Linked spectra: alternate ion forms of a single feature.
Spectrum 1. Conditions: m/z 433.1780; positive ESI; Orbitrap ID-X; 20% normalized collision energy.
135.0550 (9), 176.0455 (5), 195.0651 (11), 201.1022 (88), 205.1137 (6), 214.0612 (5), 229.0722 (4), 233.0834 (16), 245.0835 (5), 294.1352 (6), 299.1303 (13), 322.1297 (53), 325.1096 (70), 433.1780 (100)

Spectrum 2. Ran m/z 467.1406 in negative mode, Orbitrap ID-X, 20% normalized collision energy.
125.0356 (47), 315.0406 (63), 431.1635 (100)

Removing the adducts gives 432.1707 from 433.1780 as [M+H]+; 432.1712 from 467.1406 as [M+Cl]-.
formula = C23H21FN6O2
fragments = from the [M+H]+ precursor, 325.1096 C17H14FN4O2+; 322.1297 C17H16N5O2+; 299.1303 C16H16FN4O+; 201.1022 C12H13N2O+; 135.0550 C7H7N2O+
smiles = Cc1cccc(NC(=O)C2CCCN(c3ncnc4onc(-c5ccc(F)cc5)c34)C2)n1
